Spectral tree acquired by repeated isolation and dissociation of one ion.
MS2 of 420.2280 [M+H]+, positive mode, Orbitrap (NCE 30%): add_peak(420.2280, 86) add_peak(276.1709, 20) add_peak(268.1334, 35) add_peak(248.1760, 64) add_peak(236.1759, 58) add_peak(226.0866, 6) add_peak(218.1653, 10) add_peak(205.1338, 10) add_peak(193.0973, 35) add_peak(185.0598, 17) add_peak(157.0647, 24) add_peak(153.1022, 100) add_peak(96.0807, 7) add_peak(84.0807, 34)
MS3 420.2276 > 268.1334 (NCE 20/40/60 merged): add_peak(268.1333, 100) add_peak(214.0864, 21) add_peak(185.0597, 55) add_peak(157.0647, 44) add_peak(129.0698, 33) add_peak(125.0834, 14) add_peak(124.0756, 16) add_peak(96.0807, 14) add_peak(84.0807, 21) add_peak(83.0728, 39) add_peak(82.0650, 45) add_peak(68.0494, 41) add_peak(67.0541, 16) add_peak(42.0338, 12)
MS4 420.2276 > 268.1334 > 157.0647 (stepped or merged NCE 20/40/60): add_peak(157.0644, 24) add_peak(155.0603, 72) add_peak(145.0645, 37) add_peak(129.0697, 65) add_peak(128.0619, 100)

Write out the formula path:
C25H30N3O3+ -(C8H12N2O)-> C17H18NO2+ -(C6H9NO)-> C11H9O+
Neutral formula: C25H29N3O3. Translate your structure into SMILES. CC(C)(C)c1ccc(=O)n(C2CCN(C(=O)COc3ccc4ccccc4c3)CC2)n1.
